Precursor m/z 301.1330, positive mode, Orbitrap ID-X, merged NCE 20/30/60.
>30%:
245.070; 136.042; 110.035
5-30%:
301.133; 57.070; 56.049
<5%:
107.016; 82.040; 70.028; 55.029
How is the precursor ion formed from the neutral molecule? [M+H]+
State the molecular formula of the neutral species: C12H20N4O3S
Annotate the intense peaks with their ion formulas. 245.070 C8H13N4O3S+; 136.042 C4H10NO2S+; 110.035 C4H4N3O+; 57.070 C4H9+; 56.049 C3H6N+
Total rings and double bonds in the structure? 5
Predicted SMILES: CC(C)(C)n1cc(NC(=O)N2CCS(=O)(=O)CC2)cn1
